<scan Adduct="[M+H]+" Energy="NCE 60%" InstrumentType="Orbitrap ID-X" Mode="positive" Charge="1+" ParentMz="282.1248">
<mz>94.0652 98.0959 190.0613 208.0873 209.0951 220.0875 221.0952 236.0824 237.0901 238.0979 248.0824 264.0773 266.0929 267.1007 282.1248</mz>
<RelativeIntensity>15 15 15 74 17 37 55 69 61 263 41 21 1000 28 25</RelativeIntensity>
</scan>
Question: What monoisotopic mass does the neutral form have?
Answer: 281.1164
Question: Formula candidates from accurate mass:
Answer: C13H16FN3O3 (-0.2 ppm), C15H20ClNO2 (-2.6 ppm), C8H17ClFN7O (+2.9 ppm), C16H15N3O2 (+3.9 ppm), C8H16F5N3O2 (+4.5 ppm); 11 CHNOPSFCl formulas within 5 ppm
Question: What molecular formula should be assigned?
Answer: C16H15N3O2
Question: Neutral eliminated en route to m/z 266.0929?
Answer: CH4
Question: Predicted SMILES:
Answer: c1ccc(Nc2ncnc3cc(OC)c(OC)cc23)cc1
